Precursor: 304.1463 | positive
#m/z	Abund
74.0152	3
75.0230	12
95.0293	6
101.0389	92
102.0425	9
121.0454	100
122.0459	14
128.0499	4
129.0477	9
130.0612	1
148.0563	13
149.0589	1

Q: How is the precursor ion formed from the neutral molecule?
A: [M+H]+
Q: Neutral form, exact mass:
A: 303.1383
Q: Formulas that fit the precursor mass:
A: C18H22ClNO (+0.1 ppm), C13H19F2N3O3 (-1.4 ppm), C16H18FN3O2 (+2.4 ppm), C11H24F2NO4P (-6.9 ppm), C9H15F2N9O (+7.5 ppm); 27 CHNOPSFCl formulas within 10 ppm
Q: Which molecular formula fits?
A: C16H18FN3O2
Q: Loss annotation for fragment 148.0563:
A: C7H12N2O2
Q: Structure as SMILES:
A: CC(=O)N1CCN(Cc2coc(-c3cccc(F)c3)n2)CC1
Q: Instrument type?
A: Bruker timsTOF Pro 2
Q: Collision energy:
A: 60 eV
Q: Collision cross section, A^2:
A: 174.4
